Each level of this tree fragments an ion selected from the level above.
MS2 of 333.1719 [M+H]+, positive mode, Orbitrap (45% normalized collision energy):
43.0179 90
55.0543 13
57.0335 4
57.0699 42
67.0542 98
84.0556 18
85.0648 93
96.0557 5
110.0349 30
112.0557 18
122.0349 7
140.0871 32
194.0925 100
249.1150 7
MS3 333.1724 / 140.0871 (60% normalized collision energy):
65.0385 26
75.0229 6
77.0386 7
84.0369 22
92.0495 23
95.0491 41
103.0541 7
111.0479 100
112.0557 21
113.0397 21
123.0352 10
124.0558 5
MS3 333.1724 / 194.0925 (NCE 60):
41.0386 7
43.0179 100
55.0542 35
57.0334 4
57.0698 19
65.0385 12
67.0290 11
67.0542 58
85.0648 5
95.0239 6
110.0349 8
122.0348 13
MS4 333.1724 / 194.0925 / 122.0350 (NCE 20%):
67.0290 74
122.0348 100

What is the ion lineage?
C17H22FN4O2+, minus C9H11N3O2 gives C8H11FN+
C17H22FN4O2+, minus C8H10FN gives C9H12N3O2+, minus C4H8O gives C5H4N3O+
Chemical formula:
C17H21FN4O2
Molecular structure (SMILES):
CCc1ccc(NC(=O)Nc2cnn(CC3CCCO3)c2)cc1F
